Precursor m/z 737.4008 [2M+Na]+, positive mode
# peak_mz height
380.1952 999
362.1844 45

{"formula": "C20H27N3O3", "fragments": "380.1952 C20H27N3NaO3+, 362.1844 C20H25N3NaO2+", "instrument": "Bruker timsTOF Pro 2", "collision_energy": "60 eV", "ccs": "269.4"}
